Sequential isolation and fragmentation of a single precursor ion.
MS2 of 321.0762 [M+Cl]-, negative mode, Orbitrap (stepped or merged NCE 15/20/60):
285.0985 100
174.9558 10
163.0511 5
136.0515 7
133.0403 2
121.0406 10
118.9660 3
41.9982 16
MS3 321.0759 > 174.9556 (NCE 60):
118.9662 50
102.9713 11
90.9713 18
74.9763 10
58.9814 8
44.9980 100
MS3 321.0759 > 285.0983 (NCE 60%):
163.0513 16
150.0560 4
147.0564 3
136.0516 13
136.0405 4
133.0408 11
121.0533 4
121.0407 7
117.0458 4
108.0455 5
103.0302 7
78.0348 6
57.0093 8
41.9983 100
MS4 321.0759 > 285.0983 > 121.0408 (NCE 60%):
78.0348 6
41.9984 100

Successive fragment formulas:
C14H14ClN4O3- -(ClH)-> C14H13N4O3- -(C8H8N2O2)-> C6H5N2O-
Determine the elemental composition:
C14H14N4O3
Compound:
Pyridoxal isonicotinoyl hydrazone
What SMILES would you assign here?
Cc1ncc(CO)c(C=NNC(=O)c2ccncc2)c1O
